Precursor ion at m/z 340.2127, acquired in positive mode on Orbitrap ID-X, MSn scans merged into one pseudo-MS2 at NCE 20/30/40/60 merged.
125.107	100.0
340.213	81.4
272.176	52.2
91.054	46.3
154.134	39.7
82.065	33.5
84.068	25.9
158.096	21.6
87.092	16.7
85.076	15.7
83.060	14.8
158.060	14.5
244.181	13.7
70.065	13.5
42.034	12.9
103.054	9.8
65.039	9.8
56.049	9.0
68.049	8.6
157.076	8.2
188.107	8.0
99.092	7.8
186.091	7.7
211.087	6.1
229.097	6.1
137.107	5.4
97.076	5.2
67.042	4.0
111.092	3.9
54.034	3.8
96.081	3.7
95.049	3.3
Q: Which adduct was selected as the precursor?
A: [M+H]+
Q: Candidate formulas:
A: C19H33NS2 (-0.1 ppm), C19H25N5O (-1.4 ppm), C18H29NO5 (+2.5 ppm), C16H31F2NO2S (+3.1 ppm), C16H34FNOS2 (-3.4 ppm); 10 CHNOPSFCl formulas within 5 ppm
Q: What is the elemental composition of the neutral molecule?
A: C19H25N5O
Q: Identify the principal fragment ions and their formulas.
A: 272.176 C16H22N3O+; 158.096 C11H12N+; 154.134 C8H16N3+; 125.107 C7H13N2+; 91.054 C7H7+; 87.092 C4H11N2+; 84.068 C4H8N2+; 82.065 C5H8N+
Q: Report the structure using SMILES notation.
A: O=C(C(c1ccccc1)n1cccn1)N1CCC(N2CCNCC2)C1
